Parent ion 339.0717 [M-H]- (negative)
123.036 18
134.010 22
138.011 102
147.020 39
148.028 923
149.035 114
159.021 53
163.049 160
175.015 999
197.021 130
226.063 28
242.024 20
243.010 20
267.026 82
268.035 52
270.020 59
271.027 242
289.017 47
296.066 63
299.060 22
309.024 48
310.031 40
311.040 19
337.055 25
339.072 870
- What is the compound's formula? C14H11F3N4O3
- Write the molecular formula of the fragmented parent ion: C14H10F3N4O3-
- Annotated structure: CCn1cc(C(=O)Nc2ccc3oc(=O)[nH]c3c2)c(C(F)(F)F)n1
- Which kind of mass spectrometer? Bruker timsTOF Pro 2
- Collision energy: 40 eV
- CCS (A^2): 171.3
